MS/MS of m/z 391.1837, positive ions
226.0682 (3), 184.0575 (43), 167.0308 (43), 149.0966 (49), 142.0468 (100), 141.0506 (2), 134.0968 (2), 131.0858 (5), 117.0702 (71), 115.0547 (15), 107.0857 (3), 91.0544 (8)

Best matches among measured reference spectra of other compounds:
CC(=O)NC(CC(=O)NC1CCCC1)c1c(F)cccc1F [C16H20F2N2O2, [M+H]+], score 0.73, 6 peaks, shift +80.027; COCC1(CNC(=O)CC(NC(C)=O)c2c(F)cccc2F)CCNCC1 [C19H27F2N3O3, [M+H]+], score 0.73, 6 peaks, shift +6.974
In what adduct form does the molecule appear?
[M+H]+
What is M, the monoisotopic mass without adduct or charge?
390.1755
Elemental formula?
C21H24F2N2O3
Label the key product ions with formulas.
149.0966 C10H13O+, 142.0468 C7H6F2N+, 117.0702 C9H9+
Annotated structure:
COCC(C)(NC(=O)CC(NC(C)=O)c1c(F)cccc1F)c1ccccc1
Identified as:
3-(2,6-difluorophenyl)-3-acetamido-N-(1-methoxy-2-phenylpropan-2-yl)propanamide
Instrument:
Bruker timsTOF Pro 2
Collision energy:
40 eV
CCS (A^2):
190.7
